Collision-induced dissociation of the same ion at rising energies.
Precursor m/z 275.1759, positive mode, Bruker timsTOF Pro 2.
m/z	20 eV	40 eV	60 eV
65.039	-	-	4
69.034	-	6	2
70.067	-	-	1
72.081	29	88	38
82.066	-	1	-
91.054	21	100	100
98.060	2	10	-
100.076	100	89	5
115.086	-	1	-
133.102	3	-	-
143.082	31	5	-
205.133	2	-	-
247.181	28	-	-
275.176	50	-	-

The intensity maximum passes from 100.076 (C5H10NO+) at low energy to 91.054 (C7H7+) at high energy.
adduct	[M+H-NH3]+
fragments	247.181 C15H23N2O+; 143.082 C6H11N2O2+; 100.076 C5H10NO+; 91.054 C7H7+; 72.081 C4H10N+
formula	C16H25N3O2
smiles	CC(CCc1ccccc1)NC(=O)NCC(C)(C)C(N)=O
